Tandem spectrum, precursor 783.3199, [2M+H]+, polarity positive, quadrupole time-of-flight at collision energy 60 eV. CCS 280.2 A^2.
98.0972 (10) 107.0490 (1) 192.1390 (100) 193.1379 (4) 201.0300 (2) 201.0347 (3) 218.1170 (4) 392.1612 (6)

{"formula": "C19H25N3O4S", "groups": "amide; sulfonamide; benzene ring; piperidine", "smiles": "NS(=O)(=O)c1c(C)[nH]c(C(=O)N2CCC(COc3ccccc3)CC2)c1C"}
